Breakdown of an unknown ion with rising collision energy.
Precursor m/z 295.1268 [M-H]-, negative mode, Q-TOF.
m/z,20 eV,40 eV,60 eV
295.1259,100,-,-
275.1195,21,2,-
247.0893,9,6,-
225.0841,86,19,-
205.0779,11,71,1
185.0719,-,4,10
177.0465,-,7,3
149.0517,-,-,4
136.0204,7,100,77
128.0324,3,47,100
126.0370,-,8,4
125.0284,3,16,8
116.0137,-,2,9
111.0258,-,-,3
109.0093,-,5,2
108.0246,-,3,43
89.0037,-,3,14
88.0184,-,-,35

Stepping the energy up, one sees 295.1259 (C15H17F2N2O2-) lose its lead to 128.0324 (C6H4F2N-).
Composition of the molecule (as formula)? C15H18F2N2O2. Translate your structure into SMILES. CC(C)C(=O)N1CCCC1C(=O)Nc1cc(F)ccc1F. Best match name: N-(2,5-difluorophenyl)-1-(2-methylpropanoyl)pyrrolidine-2-carboxamide.
